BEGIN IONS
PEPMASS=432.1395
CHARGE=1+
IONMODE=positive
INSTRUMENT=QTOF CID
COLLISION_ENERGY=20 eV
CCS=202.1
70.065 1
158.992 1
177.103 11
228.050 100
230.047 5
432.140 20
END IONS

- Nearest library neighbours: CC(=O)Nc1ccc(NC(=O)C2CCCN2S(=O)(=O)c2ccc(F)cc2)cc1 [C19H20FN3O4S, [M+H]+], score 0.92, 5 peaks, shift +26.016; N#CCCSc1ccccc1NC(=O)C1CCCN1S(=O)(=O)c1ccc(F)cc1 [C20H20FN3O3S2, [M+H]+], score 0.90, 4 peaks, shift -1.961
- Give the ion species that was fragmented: [M+H]+
- So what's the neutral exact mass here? 431.1315
- Formula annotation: C21H22FN3O4S
- Ion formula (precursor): C21H23FN3O4S+
- Identify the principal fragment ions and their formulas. 228.050 C10H11FNO2S+
- Write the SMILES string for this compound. O=C(Nc1cccc(N2CCCC2=O)c1)C1CCCN1S(=O)(=O)c1ccc(F)cc1
